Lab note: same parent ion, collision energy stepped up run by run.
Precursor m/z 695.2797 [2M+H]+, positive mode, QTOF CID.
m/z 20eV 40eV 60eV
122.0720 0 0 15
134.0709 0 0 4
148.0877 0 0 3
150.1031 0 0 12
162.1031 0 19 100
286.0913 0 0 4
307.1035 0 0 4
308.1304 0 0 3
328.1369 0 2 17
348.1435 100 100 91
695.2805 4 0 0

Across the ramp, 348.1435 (C17H17F3N5+) is the base peak at the low end and 162.1031 (C9H12N3+) at the high end.
MolecularFormula: C17H16F3N5. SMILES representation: N#Cc1ccc(C(F)(F)F)c(NCc2nnc(C3CC3)n2C2CC2)c1.
